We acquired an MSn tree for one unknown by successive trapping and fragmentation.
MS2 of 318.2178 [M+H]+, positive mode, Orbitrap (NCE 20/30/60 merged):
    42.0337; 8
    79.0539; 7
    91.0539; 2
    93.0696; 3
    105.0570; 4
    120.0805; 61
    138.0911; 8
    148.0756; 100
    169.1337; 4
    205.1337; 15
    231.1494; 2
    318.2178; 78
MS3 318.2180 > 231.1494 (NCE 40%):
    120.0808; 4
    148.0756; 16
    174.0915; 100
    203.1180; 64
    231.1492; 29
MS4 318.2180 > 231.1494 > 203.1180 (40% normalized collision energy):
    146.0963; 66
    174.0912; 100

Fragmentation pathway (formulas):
C18H28N3O2+ -(C4H9NO)-> C14H19N2O+ -(C2H4)-> C12H15N2O+
1. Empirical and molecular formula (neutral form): C18H27N3O2
2. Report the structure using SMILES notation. CN(C)c1cccc(C(=O)N2CCCN(C3CCOC3)CC2)c1
